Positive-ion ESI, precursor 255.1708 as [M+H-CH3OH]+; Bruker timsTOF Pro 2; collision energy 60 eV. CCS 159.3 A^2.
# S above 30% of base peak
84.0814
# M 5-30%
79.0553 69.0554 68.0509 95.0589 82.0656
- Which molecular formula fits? C14H26N2O4
- Structure, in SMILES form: CCC(CC)(CNC(=O)N1CCC(C)(C(=O)O)C1)OC
